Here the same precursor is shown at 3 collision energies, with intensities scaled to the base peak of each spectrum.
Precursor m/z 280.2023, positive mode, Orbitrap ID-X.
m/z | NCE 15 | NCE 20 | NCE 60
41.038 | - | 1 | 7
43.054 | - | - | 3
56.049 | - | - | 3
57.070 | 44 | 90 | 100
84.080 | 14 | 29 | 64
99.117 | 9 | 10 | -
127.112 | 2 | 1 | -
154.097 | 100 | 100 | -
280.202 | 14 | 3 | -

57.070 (C4H9+) becomes the base peak at high energy, while 154.097 (C7H12N3O+) holds that role at low energy.
State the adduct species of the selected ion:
[M+H]+
What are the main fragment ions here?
154.097 C7H12N3O+; 84.080 C5H10N+; 57.070 C4H9+
What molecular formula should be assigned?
C15H25N3O2
Output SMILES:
C(C)(C)C(CCC)C(=O)N1CCCCC1c1ncon1
